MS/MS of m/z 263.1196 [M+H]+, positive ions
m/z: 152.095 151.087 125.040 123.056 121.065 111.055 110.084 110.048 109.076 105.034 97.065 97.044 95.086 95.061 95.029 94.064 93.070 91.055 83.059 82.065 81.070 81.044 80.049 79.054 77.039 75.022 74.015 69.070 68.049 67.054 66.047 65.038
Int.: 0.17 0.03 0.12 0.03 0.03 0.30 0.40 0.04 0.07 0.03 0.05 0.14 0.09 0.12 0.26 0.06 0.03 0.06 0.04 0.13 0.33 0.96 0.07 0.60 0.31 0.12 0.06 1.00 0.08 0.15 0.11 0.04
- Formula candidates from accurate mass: C16H19ClO (-0.5 ppm), C14H15FN2O2 (+2.2 ppm), C17H14N2O (+6.5 ppm); 17 CHNOPSFCl formulas within 10 ppm
- Elemental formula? C14H15FN2O2
- Identify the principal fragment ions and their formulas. 111.055 C5H7N2O+, 110.084 C6H10N2+, 95.029 C6H4F+, 81.070 C6H9+, 81.044 C4H5N2+, 79.054 C6H7+, 77.039 C6H5+, 69.070 C5H9+
- What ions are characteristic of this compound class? 77.039 = phenyl
- Resolved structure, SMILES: Fc1ccccc1OCc1nnc(C2CCCC2)o1
- Identify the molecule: 2-cyclopentyl-5-[(2-fluorophenoxy)methyl]-1,3,4-oxadiazole
- Which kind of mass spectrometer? Bruker timsTOF Pro 2
- Collision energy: 60 eV
- Collision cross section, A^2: 160.8
